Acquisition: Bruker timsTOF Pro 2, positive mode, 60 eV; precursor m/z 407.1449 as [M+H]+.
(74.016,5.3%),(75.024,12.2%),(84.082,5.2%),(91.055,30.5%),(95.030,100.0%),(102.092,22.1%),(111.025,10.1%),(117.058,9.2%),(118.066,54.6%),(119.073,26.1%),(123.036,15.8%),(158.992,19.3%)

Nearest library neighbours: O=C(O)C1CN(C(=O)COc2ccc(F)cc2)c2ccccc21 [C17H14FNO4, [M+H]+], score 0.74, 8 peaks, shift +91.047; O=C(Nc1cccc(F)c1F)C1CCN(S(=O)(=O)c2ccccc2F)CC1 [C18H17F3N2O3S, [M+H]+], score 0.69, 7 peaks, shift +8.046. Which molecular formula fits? C20H23FN2O4S. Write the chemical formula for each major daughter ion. 158.992 C6H4FO2S+, 119.073 C8H9N+, 117.058 C8H7N+, 102.092 C5H12NO+, 95.030 C6H4F+, 84.082 C5H10N+. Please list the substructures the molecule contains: amide; sulfonamide; benzene ring; morpholine; aryl fluoride. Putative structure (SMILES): CC1CN(C(=O)C(Cc2ccccc2)NS(=O)(=O)c2ccccc2F)CCO1. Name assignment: 2-fluoro-N-[1-(2-methylmorpholin-4-yl)-1-oxo-3-phenylpropan-2-yl]benzene-1-sulfonamide.
